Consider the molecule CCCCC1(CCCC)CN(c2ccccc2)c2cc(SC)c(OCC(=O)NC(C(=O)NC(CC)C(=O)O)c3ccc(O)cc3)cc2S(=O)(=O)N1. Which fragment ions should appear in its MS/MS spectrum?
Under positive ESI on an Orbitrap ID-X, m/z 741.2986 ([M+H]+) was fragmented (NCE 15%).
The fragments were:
506.214 100 C25H36N3O4S2+
610.240 87 C32H40N3O5S2+
447.176 24
236.091 23 C12H14NO4+
638.234 14 C33H40N3O6S2+
461.193 7 C24H33N2O3S2+
208.096 7 C11H14NO3+
741.294 5 C37H49N4O8S2+
